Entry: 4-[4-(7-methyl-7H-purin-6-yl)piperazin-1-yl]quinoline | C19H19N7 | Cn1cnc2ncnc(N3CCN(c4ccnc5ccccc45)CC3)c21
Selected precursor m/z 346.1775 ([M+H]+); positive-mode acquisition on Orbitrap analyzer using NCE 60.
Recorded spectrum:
Weak (below 5%):
149.082 174.077 [C8H8N5+] 144.081 135.066 [C6H7N4+] 161.082 [C8H9N4+] 157.076 [C10H9N2+] 175.098 [C9H11N4+] 185.082 [C10H9N4+] 130.065 [C9H8N+] 44.050 [C2H6N+] 134.071
Medium (5-30%):
171.092 [C11H11N2+] 133.051 [C6H5N4+] 176.093 [C8H10N5+] 143.073 70.065 [C4H8N+] 151.061 187.085 [C9H9N5+] 156.068 [C10H8N2+]
Strong (above 30% of base peak):
202.109 [C10H12N5+]
